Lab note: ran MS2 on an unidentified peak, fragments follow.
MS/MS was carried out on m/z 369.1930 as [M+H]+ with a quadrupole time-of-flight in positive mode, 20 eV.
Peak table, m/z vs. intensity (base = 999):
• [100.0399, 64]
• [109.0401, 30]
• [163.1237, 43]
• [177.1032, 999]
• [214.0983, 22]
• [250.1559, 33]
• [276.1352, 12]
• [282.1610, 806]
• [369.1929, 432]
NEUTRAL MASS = 368.1848
PRECURSOR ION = C20H25N4O3+
FRAGMENTS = 282.1610 C17H20N3O+; 177.1032 C10H13N2O+; 100.0399 C4H6NO2+
FORMULA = C20H24N4O3
RDBE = 11
GROUPS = amide, carbamate, benzene ring, pyrazole
SMILES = Cc1c(C(=O)Nc2ccc(CN3CCOC3=O)cc2)cnn1C1CCCC1
